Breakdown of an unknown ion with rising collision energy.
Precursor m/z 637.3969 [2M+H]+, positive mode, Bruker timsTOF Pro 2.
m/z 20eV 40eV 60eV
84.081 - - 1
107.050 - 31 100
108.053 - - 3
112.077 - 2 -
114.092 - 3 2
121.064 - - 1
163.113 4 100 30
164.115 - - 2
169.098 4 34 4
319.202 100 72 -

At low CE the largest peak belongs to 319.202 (C18H27N2O3+); by high CE, 107.050 (C7H7O+) is largest.
{"formula": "C18H26N2O3", "smiles": "c1cc(CNC(=O)NC2CC3CCC2O3)ccc1OCC(C)C"}
